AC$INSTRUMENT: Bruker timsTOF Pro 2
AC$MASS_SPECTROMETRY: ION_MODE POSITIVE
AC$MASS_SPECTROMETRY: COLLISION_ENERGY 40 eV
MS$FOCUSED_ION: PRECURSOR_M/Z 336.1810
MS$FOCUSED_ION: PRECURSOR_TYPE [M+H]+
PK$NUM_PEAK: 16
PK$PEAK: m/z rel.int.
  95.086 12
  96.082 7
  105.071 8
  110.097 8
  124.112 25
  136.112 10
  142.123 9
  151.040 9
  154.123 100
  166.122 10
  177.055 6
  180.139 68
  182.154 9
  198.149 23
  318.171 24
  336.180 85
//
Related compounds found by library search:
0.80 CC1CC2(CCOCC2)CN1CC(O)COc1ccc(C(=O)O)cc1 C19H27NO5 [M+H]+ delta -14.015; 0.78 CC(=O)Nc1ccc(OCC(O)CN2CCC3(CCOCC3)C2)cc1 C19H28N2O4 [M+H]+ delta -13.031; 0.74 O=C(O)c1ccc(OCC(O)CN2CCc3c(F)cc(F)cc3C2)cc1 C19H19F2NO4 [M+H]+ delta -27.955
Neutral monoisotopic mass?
335.1733
Elemental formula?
C18H25NO5
Can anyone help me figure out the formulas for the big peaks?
318.171 C18H24NO4+; 198.149 C11H20NO2+; 180.139 C11H18NO+; 154.123 C9H16NO+; 124.112 C8H14N+
Annotation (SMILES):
CC1(C)CN(CC(O)COc2ccc(C(=O)O)cc2)C2COCC21
